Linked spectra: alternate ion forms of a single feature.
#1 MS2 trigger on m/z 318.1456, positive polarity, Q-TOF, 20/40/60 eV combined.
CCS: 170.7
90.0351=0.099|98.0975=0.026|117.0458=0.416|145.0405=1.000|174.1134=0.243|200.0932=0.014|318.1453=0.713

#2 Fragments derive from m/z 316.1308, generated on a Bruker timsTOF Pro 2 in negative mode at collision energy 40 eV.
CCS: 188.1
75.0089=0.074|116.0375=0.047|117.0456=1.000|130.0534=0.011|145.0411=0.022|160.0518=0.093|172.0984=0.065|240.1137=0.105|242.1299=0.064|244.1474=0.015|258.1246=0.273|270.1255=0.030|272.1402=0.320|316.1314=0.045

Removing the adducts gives 317.1383 from 318.1456 as [M+H]+; 317.1381 from 316.1308 as [M-H]-.
FORMULA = C16H19N3O4
FRAGMENTS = from the [M-H]- precursor, 272.1402 C15H18N3O2-, 258.1246 C14H16N3O2-, 240.1137 C14H14N3O-, 160.0518 C8H6N3O-, 117.0456 C7H5N2-
SMILES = O=C(O)COCC1CCN(C(=O)c2cc3cccnc3[nH]2)CC1
